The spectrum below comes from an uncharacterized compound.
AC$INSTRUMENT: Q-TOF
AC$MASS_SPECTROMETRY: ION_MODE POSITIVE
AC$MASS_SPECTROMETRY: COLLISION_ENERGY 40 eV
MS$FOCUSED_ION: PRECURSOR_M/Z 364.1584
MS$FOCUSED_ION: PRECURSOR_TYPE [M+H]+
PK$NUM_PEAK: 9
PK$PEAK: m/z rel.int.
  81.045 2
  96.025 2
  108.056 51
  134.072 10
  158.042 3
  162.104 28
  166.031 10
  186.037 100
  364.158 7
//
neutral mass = 363.1507
precursor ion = C17H20F2N5O2+
formula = C17H19F2N5O2
groups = amide; aniline nitrogen; pyridine; piperidine
smiles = O=C(NC1CCN(c2cccnn2)CC1)c1cccnc1OCC(F)F
